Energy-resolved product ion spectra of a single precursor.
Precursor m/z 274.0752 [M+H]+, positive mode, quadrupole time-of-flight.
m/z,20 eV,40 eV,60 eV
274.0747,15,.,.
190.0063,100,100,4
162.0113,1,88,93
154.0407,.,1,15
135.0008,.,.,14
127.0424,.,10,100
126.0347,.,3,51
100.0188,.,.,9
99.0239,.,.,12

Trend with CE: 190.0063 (C10H5ClNO+) dominant early, 127.0424 (C9H5N+) dominant late.
FORMULA	C14H12ClN3O
SMILES	CN(CCC#N)C(=O)c1cc(Cl)cc2cccnc12
